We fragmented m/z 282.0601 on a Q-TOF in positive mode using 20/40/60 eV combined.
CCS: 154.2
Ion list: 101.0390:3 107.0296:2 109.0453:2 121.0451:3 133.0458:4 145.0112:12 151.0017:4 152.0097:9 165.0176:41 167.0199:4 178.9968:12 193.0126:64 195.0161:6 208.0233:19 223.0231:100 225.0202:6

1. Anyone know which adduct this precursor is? [M+H]+
2. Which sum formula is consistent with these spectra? C13H12FNO3S
3. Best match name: methyl 3-(acetamidomethyl)-4-fluoro-1-benzothiophene-2-carboxylate
4. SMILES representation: COC(=O)c1sc2cccc(F)c2c1CNC(C)=O
